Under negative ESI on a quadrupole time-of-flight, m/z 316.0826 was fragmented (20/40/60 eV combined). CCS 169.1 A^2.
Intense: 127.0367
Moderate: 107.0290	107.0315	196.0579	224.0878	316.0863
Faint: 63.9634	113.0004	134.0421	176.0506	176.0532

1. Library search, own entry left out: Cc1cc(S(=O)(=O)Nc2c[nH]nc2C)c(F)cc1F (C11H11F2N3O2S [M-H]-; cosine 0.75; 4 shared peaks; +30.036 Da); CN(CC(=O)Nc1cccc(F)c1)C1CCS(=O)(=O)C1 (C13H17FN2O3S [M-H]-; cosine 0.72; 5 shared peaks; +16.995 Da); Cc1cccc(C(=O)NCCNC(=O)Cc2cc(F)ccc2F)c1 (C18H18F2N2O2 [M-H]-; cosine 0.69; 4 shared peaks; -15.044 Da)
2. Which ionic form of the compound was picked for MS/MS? [M-H]-
3. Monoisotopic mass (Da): 317.0897
4. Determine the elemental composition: C14H17F2NO3S
5. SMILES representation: CC1(C)CN(C(=O)Cc2cc(F)ccc2F)CCS1(=O)=O
